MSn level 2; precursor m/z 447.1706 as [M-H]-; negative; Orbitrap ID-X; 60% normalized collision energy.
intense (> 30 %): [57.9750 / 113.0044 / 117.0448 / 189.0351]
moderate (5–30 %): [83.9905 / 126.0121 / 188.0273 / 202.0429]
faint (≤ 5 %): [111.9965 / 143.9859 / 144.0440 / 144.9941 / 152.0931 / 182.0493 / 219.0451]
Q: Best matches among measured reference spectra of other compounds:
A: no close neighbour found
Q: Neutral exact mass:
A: 448.1794
Q: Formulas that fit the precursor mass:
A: C12H27F6N6O3P (-1.7 ppm), C18H34F2O6S2 (+3.1 ppm), C22H24N8OS (-3.4 ppm); 103 CHNOPSFCl formulas within 5 ppm
Q: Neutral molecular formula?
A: C22H24N8OS
Q: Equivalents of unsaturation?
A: 15
Q: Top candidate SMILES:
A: CN(C)c1nc(N)nc(CSc2nnc(CCc3ccccc3O)n2-c2ccccc2)n1
